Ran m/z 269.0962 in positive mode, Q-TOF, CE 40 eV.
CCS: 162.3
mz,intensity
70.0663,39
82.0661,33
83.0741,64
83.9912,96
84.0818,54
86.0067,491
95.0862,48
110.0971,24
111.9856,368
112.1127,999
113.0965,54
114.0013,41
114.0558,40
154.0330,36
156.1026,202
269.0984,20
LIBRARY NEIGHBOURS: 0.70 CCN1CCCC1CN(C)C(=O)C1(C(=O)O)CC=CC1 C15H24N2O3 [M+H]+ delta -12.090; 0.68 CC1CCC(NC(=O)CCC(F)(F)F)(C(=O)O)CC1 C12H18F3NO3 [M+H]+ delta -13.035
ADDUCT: [M+H]+
CANDIDATE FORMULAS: C20H12O (+0.4 ppm), C9H17FN2O4S (-1.4 ppm), C12H16N2O3S (+2.8 ppm), C17H13FO2 (-3.9 ppm), C15H12F4 (+5.3 ppm); 29 CHNOPSFCl formulas within 10 ppm
FORMULA: C12H16N2O3S
FRAGMENTS: 112.1127 C7H14N+; 111.9856 C4H2NOS+; 86.0067 C3H4NS+
RDBE: 6
GROUPS: carboxylic acid, amide, pyrrolidine, thiazole
SMILES: CCCC1(C(=O)O)CCCN1C(=O)c1cncs1
NAME: 2-propyl-1-(1,3-thiazole-5-carbonyl)pyrrolidine-2-carboxylic acid
